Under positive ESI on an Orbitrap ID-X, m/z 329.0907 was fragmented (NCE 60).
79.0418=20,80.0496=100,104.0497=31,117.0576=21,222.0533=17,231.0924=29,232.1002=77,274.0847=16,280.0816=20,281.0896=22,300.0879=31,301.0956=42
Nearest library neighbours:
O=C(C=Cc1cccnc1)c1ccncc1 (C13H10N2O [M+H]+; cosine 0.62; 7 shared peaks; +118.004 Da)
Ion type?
[M+H]+
Formulas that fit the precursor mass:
C9H14F2N4O7 (+1.1 ppm), C14H17ClN2O5 (+2.5 ppm), C9H18Cl2F4N4 (-3.2 ppm), C18H11F3N2O (+3.3 ppm), C16H8N8O (+4.0 ppm); 40 CHNOPSFCl formulas within 5 ppm
Formula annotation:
C18H11F3N2O
Assign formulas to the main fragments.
301.0956 C17H12F3N2+; 232.1002 C16H12N2+; 80.0496 C5H6N+
Annotation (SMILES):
O=C(C=Cc1ccc2ccc(C(F)(F)F)cc2n1)c1ccncc1
